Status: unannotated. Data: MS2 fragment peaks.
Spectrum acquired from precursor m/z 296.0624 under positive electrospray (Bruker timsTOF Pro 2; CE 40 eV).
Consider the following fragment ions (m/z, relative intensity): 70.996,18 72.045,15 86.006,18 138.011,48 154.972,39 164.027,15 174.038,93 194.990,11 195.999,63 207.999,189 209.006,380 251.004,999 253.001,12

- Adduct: [M+H]+
- Best-fit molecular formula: C13H14ClN3OS
- What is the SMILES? CN(C)C(=O)NCc1cnc(-c2ccc(Cl)cc2)s1
- Name: 1-{[2-(4-chlorophenyl)-1,3-thiazol-5-yl]methyl}-3,3-dimethylurea
